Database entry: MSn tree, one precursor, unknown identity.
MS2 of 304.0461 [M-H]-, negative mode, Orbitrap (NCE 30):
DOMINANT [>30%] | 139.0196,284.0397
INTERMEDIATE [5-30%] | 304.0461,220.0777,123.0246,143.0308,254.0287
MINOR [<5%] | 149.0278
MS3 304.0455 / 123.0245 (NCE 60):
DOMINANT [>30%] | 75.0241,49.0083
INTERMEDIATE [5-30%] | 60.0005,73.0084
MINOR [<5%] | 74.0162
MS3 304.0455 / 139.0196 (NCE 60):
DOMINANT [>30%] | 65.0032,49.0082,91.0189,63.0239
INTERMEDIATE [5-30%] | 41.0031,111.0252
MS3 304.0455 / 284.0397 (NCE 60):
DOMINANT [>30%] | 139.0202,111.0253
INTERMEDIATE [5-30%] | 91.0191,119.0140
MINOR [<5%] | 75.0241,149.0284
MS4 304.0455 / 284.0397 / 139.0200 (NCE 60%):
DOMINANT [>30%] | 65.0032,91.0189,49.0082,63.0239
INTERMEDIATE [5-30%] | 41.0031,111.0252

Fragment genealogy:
C12H12F2NO4S-, minus FH gives C12H11FNO4S-
{"formula": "C12H13F2NO4S", "smiles": "Cc1cc(F)c(S(=O)(=O)NC(=O)C2(C)COC2)cc1F"}
